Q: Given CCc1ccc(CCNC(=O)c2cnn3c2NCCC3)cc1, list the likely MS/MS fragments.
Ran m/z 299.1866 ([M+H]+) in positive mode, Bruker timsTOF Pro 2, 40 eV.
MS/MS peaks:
BIG PEAKS [above 30% of base peak]: [122.0353 [C5H4N3O+] 133.1016 [C10H13+]]
MID-SIZE PEAKS [5-30%]: [95.0246 [C4H3N2O+] 96.0564 [C4H6N3+] 105.0705 [C8H9+] 124.0875 [C6H10N3+] 150.0671 [C7H8N3O+]]
SMALL PEAKS [below 5%]: [91.0548 [C7H7+] 110.0355 [C4H4N3O+] 124.0511 [C5H6N3O+] 150.1285 [C10H16N+] 271.1562 [C15H19N4O+] 299.1874 [C17H23N4O+]]
Collision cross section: 178.6
